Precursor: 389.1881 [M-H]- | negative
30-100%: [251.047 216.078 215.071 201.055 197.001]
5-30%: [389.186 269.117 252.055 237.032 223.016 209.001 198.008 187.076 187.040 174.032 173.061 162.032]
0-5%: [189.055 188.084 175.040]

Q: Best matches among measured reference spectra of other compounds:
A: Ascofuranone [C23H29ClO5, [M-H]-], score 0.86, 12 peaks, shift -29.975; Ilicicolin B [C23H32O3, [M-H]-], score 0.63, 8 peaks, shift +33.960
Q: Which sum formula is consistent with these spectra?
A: C23H31ClO3
Q: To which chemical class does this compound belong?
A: Prenol lipids / Sesquiterpenoids
Q: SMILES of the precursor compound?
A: CC(C)=CCCC(C)=CCCC(C)=CCc1c(O)c(Cl)c(C)c(C=O)c1O
Q: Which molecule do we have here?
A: Ilicicolin A
Q: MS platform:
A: Orbitrap ID-X
Q: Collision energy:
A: NCE 45%
